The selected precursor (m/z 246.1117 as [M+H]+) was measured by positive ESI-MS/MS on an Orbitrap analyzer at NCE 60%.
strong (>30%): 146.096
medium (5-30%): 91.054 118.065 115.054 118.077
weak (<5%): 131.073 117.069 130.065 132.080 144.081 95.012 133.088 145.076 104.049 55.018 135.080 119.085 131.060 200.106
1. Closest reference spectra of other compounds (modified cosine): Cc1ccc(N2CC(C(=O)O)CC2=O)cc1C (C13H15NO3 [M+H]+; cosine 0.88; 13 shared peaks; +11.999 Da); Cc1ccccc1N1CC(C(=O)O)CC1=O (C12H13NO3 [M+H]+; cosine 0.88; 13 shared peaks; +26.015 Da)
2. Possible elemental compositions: C9H16ClN5O (+0.3 ppm), C8H16N5O2P (+1.1 ppm), C12H17F2NS (-2.3 ppm), C14H15NO3 (-3.1 ppm); 7 CHNOPSFCl formulas within 5 ppm
3. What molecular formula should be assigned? C14H15NO3
4. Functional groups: carboxylic acid, lactam, benzene ring
5. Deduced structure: O=C(O)C1CC(=O)N(c2ccc3c(c2)CCC3)C1
